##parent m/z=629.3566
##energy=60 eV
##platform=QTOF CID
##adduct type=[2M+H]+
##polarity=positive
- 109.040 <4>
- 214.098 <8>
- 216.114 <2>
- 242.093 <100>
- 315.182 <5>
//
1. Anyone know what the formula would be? C17H22N4O2
2. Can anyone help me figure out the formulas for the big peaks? 315.182 C17H23N4O2+, 242.093 C13H12N3O2+, 214.098 C12H12N3O+
3. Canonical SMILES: Cc1ccc(NC(=O)c2cn[nH]c2C)cc1C(=O)N(C)C(C)C
4. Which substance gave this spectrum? 5-methyl-N-{4-methyl-3-[methyl(propan-2-yl)carbamoyl]phenyl}-1H-pyrazole-4-carboxamide
